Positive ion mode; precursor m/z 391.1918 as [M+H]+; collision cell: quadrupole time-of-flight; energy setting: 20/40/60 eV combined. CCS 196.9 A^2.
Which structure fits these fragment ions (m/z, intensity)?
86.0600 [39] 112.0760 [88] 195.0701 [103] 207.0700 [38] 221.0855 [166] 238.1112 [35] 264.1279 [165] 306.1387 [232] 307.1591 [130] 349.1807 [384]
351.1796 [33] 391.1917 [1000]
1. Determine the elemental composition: C18H26N6O2S
2. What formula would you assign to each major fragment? 349.1807 C16H25N6OS+; 306.1387 C14H20N5OS+; 221.0855 C10H13N4S+
3. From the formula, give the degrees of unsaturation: 9
4. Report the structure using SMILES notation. CC(=O)N1CCN(c2nc3c(c(N4CCN(C(C)=O)CC4)n2)SCC3)CC1
